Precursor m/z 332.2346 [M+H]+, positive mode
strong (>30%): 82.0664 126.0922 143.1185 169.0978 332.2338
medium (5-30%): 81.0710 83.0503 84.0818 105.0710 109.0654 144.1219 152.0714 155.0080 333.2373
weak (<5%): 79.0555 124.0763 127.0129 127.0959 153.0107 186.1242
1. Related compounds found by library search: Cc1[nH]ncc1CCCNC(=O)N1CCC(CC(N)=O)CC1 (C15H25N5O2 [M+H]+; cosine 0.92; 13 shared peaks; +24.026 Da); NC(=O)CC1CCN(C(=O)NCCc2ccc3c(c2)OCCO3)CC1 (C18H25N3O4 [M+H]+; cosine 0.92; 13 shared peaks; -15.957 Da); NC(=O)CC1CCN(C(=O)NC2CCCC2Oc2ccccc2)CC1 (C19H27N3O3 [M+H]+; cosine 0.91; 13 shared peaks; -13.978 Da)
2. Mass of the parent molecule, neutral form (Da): 331.2260
3. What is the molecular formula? C19H29N3O2
4. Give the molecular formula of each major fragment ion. 169.0978 C8H13N2O2+, 152.0714 C8H10NO2+, 143.1185 C7H15N2O+, 126.0922 C7H12NO+, 84.0818 C5H10N+, 83.0503 C5H7O+, 82.0664 C5H8N+, 81.0710 C6H9+
5. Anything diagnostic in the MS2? 84.0818 = tetrahydropyridinium (piperidine type)
6. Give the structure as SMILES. Cc1ccc(C(C)(C)CNC(=O)N2CCC(CC(N)=O)CC2)cc1
7. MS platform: Bruker timsTOF Pro 2
8. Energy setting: 20/40/60 eV combined
